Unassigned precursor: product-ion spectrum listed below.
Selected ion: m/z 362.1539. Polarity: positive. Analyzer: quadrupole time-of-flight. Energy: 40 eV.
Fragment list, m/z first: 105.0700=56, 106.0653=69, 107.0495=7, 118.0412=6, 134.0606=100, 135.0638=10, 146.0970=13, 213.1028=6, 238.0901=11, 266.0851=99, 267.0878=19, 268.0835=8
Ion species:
[M+H]+
Neutral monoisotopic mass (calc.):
361.1460
Formula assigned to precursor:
C18H24N3O3S+
Top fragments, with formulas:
266.0851 C13H16NO3S+, 238.0901 C12H16NO2S+, 213.1028 C13H13N2O+, 146.0970 C10H12N+, 134.0606 C8H8NO+, 107.0495 C7H7O+, 106.0653 C7H8N+
Identify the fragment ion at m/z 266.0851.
C13H16NO3S+
Seeing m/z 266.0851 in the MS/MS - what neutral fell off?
C5H8N2
Suggest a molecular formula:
C18H23N3O3S
In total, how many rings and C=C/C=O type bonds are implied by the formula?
9
Substructures:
amide; sulfone; benzene ring; pyrazole
Which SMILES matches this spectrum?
Cc1cc(C)n(Cc2ccc(C(=O)NC3(C)CCS(=O)(=O)C3)cc2)n1
